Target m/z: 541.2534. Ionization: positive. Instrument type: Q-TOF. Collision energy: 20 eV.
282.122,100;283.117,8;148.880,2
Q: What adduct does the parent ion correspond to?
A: [2M+Na]+
Q: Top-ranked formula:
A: C14H17N3O2
Q: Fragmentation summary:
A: 282.122 C14H17N3NaO2+
